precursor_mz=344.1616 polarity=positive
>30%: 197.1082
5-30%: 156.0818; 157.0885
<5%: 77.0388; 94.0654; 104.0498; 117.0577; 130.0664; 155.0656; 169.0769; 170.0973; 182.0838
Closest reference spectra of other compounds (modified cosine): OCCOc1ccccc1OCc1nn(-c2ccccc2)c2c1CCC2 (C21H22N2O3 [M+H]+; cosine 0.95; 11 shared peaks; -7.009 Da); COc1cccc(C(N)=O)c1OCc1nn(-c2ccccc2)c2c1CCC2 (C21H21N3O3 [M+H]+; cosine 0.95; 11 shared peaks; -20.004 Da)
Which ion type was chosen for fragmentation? [M+H]+
Formulas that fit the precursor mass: C18H21N3O4 (+3.3 ppm), C14H27ClFNO5 (-5.4 ppm), C14H23FN5O2P (-8.8 ppm); 50 CHNOPSFCl formulas within 10 ppm
What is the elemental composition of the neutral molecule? C18H21N3O4
Can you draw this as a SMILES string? COC(=O)N(C)CC(=O)OCc1nn(-c2ccccc2)c2c1CCC2
Molecule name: {1-phenyl-1H,4H,5H,6H-cyclopenta[c]pyrazol-3-yl}methyl 2-[(methoxycarbonyl)(methyl)amino]acetate
Which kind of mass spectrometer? Bruker timsTOF Pro 2
Which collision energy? 40 eV
Collision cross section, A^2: 176.7
